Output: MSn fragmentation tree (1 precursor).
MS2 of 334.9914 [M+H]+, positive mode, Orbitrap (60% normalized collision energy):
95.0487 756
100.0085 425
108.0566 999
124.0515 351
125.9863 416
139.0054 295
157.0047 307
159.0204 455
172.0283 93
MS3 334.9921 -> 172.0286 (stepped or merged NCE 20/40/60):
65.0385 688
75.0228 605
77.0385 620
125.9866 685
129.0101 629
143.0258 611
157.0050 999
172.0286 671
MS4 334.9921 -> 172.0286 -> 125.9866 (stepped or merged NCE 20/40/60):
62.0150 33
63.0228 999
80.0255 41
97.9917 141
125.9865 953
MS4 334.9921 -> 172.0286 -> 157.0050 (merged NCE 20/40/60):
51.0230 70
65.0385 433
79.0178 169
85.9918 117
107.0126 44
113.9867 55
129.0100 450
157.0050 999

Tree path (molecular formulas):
C11H12ClN2O4S2+ -(C3H3N2O2S2)-> C8H9ClO2+ -(C2H6O)-> C6H3ClO+
C11H12ClN2O4S2+ -(C3H3N2O2S2)-> C8H9ClO2+ -(CH3)-> C7H6ClO2+
{"formula": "C11H11ClN2O4S2", "smiles": "COc1cc(S(=O)(=O)Nc2nccs2)c(OC)cc1Cl", "name": "4-chloro-2,5-dimethoxy-N-(1,3-thiazol-2-yl)benzenesulfonamide"}
